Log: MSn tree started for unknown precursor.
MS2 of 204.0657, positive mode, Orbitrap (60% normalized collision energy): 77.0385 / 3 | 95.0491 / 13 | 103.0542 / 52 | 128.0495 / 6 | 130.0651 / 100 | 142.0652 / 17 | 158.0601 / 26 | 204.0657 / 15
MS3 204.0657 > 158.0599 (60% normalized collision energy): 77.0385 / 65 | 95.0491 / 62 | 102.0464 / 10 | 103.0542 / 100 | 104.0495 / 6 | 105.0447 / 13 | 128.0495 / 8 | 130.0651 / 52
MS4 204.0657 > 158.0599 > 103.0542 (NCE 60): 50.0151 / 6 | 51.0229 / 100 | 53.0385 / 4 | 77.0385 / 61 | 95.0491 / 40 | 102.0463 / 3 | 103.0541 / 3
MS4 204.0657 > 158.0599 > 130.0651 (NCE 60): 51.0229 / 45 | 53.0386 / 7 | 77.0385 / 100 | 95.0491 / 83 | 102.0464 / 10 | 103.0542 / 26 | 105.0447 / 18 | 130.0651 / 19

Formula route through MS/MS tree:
C11H10NO3+ -(CH2O2)-> C10H8NO+ -(C2HNO)-> C8H7+
C11H10NO3+ -(CH2O2)-> C10H8NO+ -(CO)-> C9H8N+
Adduct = [M+H]+
Formula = C11H9NO3
Smiles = Cc1cccc2c(=O)c(C(=O)O)c[nH]c12
